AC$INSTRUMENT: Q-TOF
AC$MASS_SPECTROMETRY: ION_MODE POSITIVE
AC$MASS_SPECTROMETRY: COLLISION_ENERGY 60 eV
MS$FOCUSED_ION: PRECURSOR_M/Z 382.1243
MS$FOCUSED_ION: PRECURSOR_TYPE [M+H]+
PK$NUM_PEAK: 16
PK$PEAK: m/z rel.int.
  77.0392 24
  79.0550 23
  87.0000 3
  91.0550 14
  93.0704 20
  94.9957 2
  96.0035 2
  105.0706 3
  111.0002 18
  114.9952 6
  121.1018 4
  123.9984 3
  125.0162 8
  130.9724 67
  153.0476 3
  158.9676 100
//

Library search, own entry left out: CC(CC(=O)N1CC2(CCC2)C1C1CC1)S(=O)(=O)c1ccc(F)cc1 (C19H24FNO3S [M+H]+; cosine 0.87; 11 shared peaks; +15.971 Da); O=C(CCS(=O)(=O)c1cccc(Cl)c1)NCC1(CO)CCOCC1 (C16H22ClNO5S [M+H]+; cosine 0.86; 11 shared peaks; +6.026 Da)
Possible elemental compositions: C10H17F6N7S (0.0 ppm), C19H24ClNO3S (+1.3 ppm), C13H22F2N5O2PS (-7.8 ppm); 125 CHNOPSFCl formulas within 10 ppm
Anyone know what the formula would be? C19H24ClNO3S
What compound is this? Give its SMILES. c1(S(=O)(=O)C(C)(C)C(=O)N2CC3(CCC3)C2C2CC2)ccc(Cl)cc1
What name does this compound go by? 2-(4-chlorobenzenesulfonyl)-1-{1-cyclopropyl-2-azaspiro[3.3]heptan-2-yl}-2-methylpropan-1-one
